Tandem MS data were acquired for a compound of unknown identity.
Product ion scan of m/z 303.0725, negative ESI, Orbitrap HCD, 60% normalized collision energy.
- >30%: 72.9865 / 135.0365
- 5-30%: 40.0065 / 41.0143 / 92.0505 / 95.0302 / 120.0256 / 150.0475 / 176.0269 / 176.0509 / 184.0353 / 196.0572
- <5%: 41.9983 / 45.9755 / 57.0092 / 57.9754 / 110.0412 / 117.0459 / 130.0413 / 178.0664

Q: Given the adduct [M-H]-, what is the neutral mass? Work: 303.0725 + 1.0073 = 304.0798 Da.
Of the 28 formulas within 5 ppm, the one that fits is C14H13FN4OS (+1.2 ppm, RDBE 10).
Main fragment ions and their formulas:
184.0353 C7H7FN3S-, loss of C7H5NO
117.0459 C7H5N2-, loss of C7H7FN2OS
95.0302 C6H4F-, loss of C8H8N4OS
92.0505 C6H6N-, loss of C8H6FN3OS
72.9865 CHN2S-, loss of C13H11FN2O
41.0143 CHN2-, loss of C13H11FN2OS
40.0065 CN2-, loss of C13H12FN2OS
Which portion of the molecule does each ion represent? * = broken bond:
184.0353 *NNC(=S)Nc1ccc(F)cc1
95.0302 *c1ccc(F)cc1
92.0505 *Nc1ccccc1
Note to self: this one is O=C(NNC(=S)Nc1ccc(F)cc1)Nc1ccccc1, C14H13FN4OS.
